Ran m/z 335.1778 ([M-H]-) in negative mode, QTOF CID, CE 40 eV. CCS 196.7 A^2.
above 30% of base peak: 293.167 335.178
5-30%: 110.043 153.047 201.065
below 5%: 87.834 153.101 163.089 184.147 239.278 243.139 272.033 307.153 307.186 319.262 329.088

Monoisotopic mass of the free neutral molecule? 336.1849. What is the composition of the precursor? C18H24FN2O3-. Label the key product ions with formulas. 307.186 C17H24FN2O2-; 153.047 C7H6FN2O-; 110.043 C6H5FN-. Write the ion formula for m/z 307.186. C17H24FN2O2-. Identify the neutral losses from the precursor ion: CO (carbon monoxide) to 307.186. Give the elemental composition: C18H25FN2O3. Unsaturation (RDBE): 7. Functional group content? amide; benzene ring; piperidine; aryl fluoride. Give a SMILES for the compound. CC(=O)Nc1ccc(F)c(C(=O)N2CCC(OCC(C)C)CC2)c1. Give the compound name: N-{4-fluoro-3-[4-(2-methylpropoxy)piperidine-1-carbonyl]phenyl}acetamide.
